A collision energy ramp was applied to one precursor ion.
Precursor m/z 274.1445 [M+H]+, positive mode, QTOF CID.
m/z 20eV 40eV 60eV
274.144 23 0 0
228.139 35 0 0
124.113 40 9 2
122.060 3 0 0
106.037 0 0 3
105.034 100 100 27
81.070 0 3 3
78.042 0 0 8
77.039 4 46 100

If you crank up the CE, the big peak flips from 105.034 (C7H5O+) to 77.039 (C6H5+).
Annotate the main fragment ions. 228.139 C15H18NO+, 124.113 C8H14N+, 105.034 C7H5O+, 77.039 C6H5+. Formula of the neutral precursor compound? C16H19NO3. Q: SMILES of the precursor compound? O=C(O)C1CC2CCCCC2N1C(=O)c1ccccc1.
